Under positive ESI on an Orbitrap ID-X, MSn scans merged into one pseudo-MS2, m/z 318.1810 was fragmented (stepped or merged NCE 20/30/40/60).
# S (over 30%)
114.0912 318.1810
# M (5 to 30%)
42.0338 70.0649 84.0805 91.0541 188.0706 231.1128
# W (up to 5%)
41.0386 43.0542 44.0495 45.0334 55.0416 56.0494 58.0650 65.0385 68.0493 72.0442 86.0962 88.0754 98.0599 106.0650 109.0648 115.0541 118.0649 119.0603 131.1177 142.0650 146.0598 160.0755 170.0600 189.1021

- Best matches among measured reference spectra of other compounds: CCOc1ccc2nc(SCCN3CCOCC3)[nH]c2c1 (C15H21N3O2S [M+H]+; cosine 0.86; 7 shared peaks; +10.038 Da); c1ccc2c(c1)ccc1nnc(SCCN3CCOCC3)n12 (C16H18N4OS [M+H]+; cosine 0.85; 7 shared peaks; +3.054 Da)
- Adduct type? [M+H]+
- Empirical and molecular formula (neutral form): C17H23N3O3
- Which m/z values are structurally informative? 70.0649 = pyrrolinium (proline/pyrrolidine immonium)
- SMILES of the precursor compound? c1cc(C)ccc1N1C(=O)CC(NCCN2CCOCC2)C1=O
- Proper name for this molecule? 1-(4-methylphenyl)-3-{[2-(4-morpholinyl)ethyl]amino}-2,5-pyrrolidinedione
